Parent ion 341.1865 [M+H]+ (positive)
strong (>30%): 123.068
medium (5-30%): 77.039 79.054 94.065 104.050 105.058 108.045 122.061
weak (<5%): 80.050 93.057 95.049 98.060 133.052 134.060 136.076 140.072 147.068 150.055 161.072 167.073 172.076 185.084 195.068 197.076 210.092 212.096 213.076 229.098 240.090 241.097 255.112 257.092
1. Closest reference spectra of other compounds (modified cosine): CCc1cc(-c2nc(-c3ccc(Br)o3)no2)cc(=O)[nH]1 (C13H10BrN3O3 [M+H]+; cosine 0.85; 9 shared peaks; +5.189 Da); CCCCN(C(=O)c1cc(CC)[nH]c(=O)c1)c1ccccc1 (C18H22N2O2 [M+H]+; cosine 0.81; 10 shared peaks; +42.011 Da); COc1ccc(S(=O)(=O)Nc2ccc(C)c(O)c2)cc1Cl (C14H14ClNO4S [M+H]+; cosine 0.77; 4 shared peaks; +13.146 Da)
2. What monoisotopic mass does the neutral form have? 340.1787
3. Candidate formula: C20H24N2O3
4. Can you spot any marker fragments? 77.039 = phenyl
5. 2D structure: CCc1cc(C(=O)N(c2ccc(OC)cc2)C(C)C2CC2)cc(=O)[nH]1
6. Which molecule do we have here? N-(1-cyclopropylethyl)-6-ethyl-N-(4-methoxyphenyl)-2-oxo-1,2-dihydropyridine-4-carboxamide
7. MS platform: Bruker timsTOF Pro 2
8. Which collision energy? 60 eV
9. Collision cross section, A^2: 186.9
